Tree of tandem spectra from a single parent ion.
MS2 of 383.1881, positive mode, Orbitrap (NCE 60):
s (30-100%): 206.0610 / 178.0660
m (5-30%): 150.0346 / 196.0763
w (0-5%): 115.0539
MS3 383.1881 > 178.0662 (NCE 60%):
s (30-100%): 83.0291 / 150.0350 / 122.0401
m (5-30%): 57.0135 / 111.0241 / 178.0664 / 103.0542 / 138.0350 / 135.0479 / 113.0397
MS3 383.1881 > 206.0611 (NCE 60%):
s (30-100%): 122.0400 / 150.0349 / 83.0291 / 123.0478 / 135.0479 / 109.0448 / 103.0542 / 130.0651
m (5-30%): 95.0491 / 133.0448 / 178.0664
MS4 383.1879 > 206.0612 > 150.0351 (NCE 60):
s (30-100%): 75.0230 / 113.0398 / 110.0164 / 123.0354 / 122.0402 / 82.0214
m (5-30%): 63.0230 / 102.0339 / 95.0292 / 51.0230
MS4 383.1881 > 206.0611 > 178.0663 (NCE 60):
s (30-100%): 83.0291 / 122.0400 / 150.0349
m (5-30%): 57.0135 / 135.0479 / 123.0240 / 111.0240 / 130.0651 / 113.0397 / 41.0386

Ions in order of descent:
C21H24FN4O2+ -(C11H15N3O)-> C10H9FNO+
C21H24FN4O2+ -(C10H15N3)-> C11H9FNO2+ -(C3H4O)-> C8H5FNO+
C21H24FN4O2+ -(C10H15N3)-> C11H9FNO2+ -(CO)-> C10H9FNO+
What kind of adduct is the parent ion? [M+H]+
MolecularFormula: C21H23FN4O2
SMILES: Cc1ccncc1N1CCN(C(=O)c2cc(N3CCCC3=O)ccc2F)CC1
